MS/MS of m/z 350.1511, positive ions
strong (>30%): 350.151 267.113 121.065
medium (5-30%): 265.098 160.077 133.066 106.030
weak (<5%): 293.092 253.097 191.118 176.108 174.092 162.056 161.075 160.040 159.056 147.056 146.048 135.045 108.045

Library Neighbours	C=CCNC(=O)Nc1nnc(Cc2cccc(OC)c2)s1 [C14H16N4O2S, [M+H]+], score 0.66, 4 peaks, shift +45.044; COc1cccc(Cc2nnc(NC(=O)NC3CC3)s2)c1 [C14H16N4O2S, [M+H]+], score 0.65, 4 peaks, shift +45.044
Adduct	[M+H]+
Formula	C20H19N3O3
Fragments	293.092 C17H13N2O3+, 176.108 C11H14NO+, 160.077 C10H10NO+, 133.066 C9H9O+, 121.065 C8H9O+
Groups	amide, methoxy, benzene ring, pyridine
Name	N-cyclopropyl-N-[(4-methoxyphenyl)methyl]-5-(pyridin-3-yl)-1,2-oxazole-3-carboxamide
Smiles	COc1ccc(CN(C(=O)c2cc(-c3cccnc3)on2)C2CC2)cc1
Instrument	Bruker timsTOF Pro 2
Collision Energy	20 eV
Ccs	197.4
